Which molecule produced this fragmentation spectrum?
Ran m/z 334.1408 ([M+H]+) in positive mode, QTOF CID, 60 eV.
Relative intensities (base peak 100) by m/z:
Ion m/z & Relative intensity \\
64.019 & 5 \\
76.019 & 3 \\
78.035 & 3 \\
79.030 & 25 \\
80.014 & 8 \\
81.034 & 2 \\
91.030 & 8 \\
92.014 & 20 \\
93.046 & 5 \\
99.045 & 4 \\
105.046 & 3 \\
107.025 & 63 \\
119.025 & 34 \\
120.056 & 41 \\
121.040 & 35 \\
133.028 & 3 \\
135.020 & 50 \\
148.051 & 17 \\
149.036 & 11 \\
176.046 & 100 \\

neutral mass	333.1325
fragments	176.046 C8H6N3O2+; 121.040 C6H5N2O+; 120.056 C6H6N3+
formula	C16H19N3O5
rdbe	9
groups	ester; amide; pyridine
smiles	CCOC(=O)C1(C(=O)Nc2cnc3onc(C)c3c2)CCOCC1
name	ethyl 4-({3-methyl-[1,2]oxazolo[5,4-b]pyridin-5-yl}carbamoyl)oxane-4-carboxylate
